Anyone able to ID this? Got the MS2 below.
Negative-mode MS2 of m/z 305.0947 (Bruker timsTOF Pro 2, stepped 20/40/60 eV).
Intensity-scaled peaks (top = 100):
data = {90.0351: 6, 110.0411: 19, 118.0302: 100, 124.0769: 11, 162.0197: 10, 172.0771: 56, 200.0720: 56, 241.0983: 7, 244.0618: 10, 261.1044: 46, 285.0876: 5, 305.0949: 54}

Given [M-H]-, one obtains M = 305.0947 + 1.0073 = 306.1020 Da.
Of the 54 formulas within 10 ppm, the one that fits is C15H15FN2O4 (+1.3 ppm, RDBE 9).
Here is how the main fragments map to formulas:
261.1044 C14H14FN2O2-, loss of carbon dioxide (CO2)
162.0197 C8H4NO3-, loss of C7H10FNO
124.0769 C7H10NO-, loss of C8H4FNO3
118.0302 C7H4NO-, loss of C8H10FNO3
110.0411 C6H5FN-, loss of C9H9NO4
Verdict: Cc1noc(C)c1C(C)C(=O)Nc1cc(C(=O)O)ccc1F (formula C15H15FN2O4).
